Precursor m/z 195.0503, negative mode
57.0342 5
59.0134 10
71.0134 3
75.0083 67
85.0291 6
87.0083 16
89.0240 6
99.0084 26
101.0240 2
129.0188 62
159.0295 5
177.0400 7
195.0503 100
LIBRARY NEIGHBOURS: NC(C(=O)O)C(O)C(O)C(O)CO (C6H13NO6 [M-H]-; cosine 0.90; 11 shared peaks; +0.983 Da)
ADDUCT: [M-H]-
FORMULA: C6H12O7
FRAGMENTS: 129.0188 C5H5O4-, 99.0084 C4H3O3-, 75.0083 C2H3O3-
NP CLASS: Carbohydrates / Saccharides / Monosaccharides
SMILES: O=C(O)C(O)C(O)C(O)C(O)CO
NAME: gluconic acid
REPORTED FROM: Escherichia coli, Arabidopsis thaliana, Vicia faba, among others
INSTRUMENT: Orbitrap ID-X
COLLISION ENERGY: NCE 20%
